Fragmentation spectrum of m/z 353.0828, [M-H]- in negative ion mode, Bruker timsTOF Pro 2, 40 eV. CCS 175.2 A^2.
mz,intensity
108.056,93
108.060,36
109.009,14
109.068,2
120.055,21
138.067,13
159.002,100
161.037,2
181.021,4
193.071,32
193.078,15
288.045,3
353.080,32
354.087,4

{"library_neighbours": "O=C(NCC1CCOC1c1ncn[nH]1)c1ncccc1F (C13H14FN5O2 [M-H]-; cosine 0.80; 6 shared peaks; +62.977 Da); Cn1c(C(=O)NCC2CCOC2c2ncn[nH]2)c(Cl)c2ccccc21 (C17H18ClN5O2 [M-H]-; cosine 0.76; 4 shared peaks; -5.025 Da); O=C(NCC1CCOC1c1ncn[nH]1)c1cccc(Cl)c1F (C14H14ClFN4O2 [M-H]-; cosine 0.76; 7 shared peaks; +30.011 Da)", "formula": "C15H16ClFN4O3", "fragments": "159.002 C7H5ClFO-, 138.067 C6H8N3O-, 120.055 C6H6N3-, 108.056 C5H6N3-", "smiles": "COc1cc(Cl)c(F)c(C(=O)NCC2CCOC2c2ncn[nH]2)c1"}
